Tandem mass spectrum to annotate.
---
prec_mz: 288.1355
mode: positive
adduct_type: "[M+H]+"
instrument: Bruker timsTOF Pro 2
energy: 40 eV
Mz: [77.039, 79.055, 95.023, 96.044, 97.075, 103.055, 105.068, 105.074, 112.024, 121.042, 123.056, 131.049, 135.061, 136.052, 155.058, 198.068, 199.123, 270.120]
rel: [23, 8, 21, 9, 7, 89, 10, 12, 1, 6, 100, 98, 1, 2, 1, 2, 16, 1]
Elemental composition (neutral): C15H17N3O3
Resolved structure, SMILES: CCn1cc(C(=O)NCCc2cccc(C(=O)O)c2)cn1
